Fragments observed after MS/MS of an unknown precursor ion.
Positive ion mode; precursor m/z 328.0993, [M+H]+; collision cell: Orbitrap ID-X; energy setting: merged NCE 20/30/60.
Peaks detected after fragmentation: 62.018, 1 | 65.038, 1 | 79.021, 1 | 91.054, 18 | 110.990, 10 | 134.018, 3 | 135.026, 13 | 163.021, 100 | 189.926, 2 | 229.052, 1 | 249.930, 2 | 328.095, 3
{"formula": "C18H17NO3S", "smiles": "Cc1ccccc1OCC(=O)NCc1ccc(-c2cccs2)o1"}
